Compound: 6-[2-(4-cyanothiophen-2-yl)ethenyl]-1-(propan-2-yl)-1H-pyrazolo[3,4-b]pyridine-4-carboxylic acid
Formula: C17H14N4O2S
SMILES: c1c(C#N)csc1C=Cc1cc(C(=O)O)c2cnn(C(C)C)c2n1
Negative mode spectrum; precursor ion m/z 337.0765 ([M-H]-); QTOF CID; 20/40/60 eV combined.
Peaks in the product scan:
221.017:9 222.021:5 250.035:10 251.049:5 293.088:100 337.076:2
CCS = 192.3
